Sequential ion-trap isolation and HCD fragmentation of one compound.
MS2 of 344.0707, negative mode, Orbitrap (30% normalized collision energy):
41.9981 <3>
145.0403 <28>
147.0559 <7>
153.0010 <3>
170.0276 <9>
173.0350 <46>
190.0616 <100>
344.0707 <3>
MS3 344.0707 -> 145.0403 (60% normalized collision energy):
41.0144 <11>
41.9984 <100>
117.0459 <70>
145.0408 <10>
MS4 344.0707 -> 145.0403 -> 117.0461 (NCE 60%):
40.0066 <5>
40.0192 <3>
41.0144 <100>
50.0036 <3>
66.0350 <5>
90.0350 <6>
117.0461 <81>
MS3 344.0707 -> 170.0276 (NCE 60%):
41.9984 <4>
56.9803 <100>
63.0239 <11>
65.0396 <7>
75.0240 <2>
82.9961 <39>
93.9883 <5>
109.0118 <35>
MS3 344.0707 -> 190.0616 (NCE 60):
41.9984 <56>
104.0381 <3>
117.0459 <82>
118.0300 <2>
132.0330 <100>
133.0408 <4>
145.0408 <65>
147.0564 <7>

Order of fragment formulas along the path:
C16H14N3O4S- -(C8H9NO3S)-> C8H5N2O- -(CO)-> C7H5N2-
C16H14N3O4S- -(C9H6N2O2)-> C7H8NO2S-
C16H14N3O4S- -(C7H6O2S)-> C9H8N3O2-
Note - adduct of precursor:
[M-H]-
Q: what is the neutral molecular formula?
C16H15N3O4S
Structure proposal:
C(=O)(O)CC(NC(=O)Cn1c(=O)[nH]c2ccccc21)c1cccs1
